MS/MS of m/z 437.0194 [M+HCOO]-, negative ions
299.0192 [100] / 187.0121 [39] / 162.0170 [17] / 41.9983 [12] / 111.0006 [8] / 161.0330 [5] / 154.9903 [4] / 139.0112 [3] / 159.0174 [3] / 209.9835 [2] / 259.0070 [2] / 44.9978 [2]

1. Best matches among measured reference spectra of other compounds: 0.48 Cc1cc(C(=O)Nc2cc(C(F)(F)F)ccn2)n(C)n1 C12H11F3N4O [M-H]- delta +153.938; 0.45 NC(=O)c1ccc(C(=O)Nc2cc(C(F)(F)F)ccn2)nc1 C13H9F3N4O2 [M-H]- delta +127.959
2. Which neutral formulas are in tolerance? C15H12ClF3N2O3S (+0.7 ppm), C20H15Cl2FOS (+1.9 ppm), C15H15ClFO7P (-4.1 ppm); 118 CHNOPSFCl formulas within 5 ppm
3. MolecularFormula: C15H12ClF3N2O3S
4. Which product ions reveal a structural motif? 41.9983 = cyanate
5. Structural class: Benzenoids > Benzene and substituted derivatives > Benzoic acids and derivatives
6. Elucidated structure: O=C(NCCS(=O)(=O)c1ccc(C(F)(F)F)cn1)c1ccc(Cl)cc1
7. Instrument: Orbitrap ID-X, MSn scans merged into one pseudo-MS2
8. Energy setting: merged NCE 15/20/40/60
